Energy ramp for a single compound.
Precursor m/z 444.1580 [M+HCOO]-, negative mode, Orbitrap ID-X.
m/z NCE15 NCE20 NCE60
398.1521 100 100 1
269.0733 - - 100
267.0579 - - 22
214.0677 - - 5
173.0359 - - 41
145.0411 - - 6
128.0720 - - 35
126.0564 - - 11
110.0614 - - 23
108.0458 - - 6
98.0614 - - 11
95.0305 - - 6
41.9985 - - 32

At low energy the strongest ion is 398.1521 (C21H21FN3O4-), but at high energy 269.0733 (C15H10FN2O2-) outgrows it.
formula: C21H22FN3O4
smiles: NC(=O)C1(CNC(=O)c2cccc(NC(=O)c3ccc(F)cc3)c2)CCOCC1
